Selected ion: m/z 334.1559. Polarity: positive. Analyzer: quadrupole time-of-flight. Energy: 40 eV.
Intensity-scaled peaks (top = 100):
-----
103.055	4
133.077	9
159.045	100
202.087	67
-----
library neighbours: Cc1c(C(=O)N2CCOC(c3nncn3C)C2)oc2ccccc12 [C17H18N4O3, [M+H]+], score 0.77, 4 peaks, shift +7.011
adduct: [M+H]+
formula: C20H19N3O2
groups: amide, benzene ring, furan, imidazole
smiles: Cc1c(C(=O)NCCn2c(C)nc3ccccc32)oc2ccccc12
